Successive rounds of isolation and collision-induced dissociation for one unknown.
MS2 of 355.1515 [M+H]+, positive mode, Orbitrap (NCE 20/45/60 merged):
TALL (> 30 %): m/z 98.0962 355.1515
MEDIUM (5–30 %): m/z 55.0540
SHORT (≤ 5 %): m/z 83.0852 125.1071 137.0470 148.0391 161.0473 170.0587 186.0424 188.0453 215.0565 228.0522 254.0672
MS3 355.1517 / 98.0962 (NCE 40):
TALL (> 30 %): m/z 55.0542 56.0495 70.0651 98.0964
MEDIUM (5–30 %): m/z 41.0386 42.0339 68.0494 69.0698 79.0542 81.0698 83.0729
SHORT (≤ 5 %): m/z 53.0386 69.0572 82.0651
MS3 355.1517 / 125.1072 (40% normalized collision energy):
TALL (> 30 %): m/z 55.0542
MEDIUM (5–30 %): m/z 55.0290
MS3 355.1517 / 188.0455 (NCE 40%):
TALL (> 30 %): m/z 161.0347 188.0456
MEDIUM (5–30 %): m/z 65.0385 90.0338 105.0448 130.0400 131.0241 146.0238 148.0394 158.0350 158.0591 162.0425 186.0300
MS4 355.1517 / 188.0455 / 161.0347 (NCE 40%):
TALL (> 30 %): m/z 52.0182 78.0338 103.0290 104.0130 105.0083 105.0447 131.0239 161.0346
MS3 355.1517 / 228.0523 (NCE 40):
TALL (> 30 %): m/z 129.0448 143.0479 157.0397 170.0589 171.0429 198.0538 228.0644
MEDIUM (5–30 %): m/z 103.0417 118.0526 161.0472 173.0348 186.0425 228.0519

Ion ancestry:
C17H19N6O3+, minus C11H7N5O3 gives C6H12N+
C17H19N6O3+, minus C7H13NO gives C10H6N5O2+
Which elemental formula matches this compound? C17H18N6O3
Compound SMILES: CC1CCCN(c2nc3nonc3nc2Nc2ccc3c(c2)OCO3)C1
